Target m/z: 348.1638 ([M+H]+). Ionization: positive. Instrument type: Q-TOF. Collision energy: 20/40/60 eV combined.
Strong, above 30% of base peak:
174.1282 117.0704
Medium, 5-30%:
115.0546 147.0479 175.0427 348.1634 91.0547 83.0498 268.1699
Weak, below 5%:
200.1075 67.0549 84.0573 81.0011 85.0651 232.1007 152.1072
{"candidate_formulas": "C19H25NO3S (+2.9 ppm), C16H24ClF2N3O (-3.1 ppm), C12H28ClFN3O3P (+7.0 ppm); 49 CHNOPSFCl formulas within 10 ppm", "formula": "C19H25NO3S", "diagnostic_ions": "91.0547 = benzyl/tropylium", "smiles": "CS(=O)(=O)CC1(CC(=O)N(C2CC2)C2Cc3ccccc3C2)CC1"}
